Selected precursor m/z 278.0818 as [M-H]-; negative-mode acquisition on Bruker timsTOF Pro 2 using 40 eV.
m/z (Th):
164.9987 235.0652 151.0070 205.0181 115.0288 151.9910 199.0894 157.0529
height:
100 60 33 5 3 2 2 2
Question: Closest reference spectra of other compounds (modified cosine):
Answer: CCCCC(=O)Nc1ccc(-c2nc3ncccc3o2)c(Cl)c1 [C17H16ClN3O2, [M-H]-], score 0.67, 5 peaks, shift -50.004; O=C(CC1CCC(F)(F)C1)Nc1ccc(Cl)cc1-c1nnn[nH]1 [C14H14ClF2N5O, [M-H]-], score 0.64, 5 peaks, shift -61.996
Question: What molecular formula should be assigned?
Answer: C12H14ClN5O
Question: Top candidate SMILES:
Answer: CCC(C)C(=O)Nc1cc(Cl)ccc1-c1nnn[nH]1
